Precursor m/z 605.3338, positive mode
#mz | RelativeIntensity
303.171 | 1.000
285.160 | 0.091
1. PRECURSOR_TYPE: [2M+H]+
2. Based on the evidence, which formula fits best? C17H22N2O3
3. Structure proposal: CC(C)c1cc(C(=O)N2CC3CC4CC3C2C4O)cc(O)n1
4. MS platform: Bruker timsTOF Pro 2
5. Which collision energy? 40 eV
6. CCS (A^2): 252.8
